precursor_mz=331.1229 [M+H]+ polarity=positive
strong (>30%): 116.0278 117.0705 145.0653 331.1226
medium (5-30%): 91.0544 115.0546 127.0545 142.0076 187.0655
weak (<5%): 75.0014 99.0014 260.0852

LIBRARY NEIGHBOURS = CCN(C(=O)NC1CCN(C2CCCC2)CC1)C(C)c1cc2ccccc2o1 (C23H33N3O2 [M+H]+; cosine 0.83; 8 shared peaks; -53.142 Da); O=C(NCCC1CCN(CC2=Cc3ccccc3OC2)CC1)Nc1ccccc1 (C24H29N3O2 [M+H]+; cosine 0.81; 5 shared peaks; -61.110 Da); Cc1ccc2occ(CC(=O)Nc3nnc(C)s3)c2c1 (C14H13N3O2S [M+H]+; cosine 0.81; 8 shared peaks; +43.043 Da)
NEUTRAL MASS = 330.1150
FORMULA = C16H18N4O2S
NAME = 3-[1-(1-benzofuran-2-yl)ethyl]-3-ethyl-1-(5-methyl-1,3,4-thiadiazol-2-yl)urea
SMILES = CCN(C(=O)Nc1nnc(C)s1)C(C)c1cc2ccccc2o1
INSTRUMENT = Bruker timsTOF Pro 2
COLLISION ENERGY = stepped 20/40/60 eV
CCS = 179.0
